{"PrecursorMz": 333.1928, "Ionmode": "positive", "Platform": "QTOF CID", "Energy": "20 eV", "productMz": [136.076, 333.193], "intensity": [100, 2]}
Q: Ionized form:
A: [M+H]+
Q: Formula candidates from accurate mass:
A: C17H24N4O3 (+2.1 ppm), C17H32O2S2 (+3.5 ppm), C15H23F3N4O (+9.4 ppm); 24 CHNOPSFCl formulas within 10 ppm
Q: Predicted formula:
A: C17H24N4O3
Q: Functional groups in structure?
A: amide, alcohol
Q: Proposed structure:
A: CCc1c(C(=O)NCC2CC(c3nc(C)no3)CC2O)ccn1C
